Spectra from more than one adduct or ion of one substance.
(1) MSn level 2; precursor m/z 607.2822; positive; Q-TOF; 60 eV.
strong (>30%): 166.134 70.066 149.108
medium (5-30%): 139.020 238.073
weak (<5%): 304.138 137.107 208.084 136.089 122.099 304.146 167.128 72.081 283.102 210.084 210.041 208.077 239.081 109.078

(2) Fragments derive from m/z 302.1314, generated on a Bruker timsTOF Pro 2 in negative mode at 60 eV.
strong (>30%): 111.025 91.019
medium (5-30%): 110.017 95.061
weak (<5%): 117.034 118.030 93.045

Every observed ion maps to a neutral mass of 303.1375 from 607.2822 as [2M+H]+; 303.1387 from 302.1314 as [M-H]-.
What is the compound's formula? C16H18FN3O2
Which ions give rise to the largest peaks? from the [2M+H]+ precursor, 166.134 C9H16N3+; 149.108 C9H13N2+; 137.107 C8H13N2+; 70.066 C4H8N+
Proposed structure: Cc1c(C2CCCN2C(=O)c2c(O)cccc2F)cnn1C
